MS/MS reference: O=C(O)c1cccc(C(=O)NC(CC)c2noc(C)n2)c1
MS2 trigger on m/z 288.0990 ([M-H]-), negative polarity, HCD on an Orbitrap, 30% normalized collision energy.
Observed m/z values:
Ion m/z             Relative intensity
41.0141             9
41.9981             3
56.0137             3
83.0245             100
120.0449            2
160.0762            11
